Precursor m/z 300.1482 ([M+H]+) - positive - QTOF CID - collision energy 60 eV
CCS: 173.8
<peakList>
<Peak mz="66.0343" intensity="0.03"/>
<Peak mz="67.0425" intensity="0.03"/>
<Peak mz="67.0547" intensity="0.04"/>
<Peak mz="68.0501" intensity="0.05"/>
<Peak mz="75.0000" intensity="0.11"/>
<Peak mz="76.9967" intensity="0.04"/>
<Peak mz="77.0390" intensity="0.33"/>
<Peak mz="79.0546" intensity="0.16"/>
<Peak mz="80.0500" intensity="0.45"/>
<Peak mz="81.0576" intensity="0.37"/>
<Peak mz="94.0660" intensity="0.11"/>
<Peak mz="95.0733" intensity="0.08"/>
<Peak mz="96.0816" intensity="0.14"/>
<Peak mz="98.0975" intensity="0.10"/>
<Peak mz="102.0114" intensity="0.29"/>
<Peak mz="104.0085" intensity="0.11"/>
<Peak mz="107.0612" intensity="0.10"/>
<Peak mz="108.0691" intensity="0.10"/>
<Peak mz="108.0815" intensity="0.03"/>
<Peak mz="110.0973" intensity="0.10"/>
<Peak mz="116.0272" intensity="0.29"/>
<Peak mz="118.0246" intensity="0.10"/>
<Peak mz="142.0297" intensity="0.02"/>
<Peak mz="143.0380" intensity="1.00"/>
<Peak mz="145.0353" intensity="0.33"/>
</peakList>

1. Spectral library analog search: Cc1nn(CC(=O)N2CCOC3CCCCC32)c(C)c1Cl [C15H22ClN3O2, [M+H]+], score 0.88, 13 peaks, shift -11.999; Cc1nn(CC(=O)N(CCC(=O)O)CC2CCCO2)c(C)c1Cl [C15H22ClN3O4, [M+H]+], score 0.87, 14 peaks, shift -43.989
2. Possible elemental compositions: C14H22ClN3O2 (+2.9 ppm), C11H26ClN3O2S (-8.4 ppm), C9H20ClF2N7 (-9.2 ppm); 26 CHNOPSFCl formulas within 10 ppm
3. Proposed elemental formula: C14H22ClN3O2
4. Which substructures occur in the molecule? amide, methoxy, piperidine, pyrazole, aryl chloride
5. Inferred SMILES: COCC1CCN(C(=O)Cn2nc(C)c(Cl)c2C)CC1
6. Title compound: 2-(4-chloro-3,5-dimethyl-1H-pyrazol-1-yl)-1-[4-(methoxymethyl)piperidin-1-yl]ethan-1-one
